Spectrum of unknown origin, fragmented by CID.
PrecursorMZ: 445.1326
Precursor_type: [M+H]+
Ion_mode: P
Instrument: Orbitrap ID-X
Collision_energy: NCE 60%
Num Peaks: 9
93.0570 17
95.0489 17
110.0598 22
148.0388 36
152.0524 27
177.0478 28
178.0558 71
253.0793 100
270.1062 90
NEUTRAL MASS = 444.1256
FORMULA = C24H20N4O3S
GROUPS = amide; benzene ring; pyridine; thiazole
SMILES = Cc1ccc2sc(N(Cc3ccccn3)C(=O)Cn3c(=O)oc4ccccc43)nc2c1C
